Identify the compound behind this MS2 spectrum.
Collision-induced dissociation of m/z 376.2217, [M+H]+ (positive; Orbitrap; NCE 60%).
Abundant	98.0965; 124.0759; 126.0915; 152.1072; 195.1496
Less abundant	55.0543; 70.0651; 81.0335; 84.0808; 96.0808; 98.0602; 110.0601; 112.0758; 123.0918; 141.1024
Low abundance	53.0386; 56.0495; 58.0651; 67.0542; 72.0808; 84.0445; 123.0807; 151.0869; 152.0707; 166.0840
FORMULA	C18H28F3N3O2
SMILES	O=C(NCC1CC1)C1CCCN(CC(=O)N2CCCC(C(F)(F)F)C2)C1
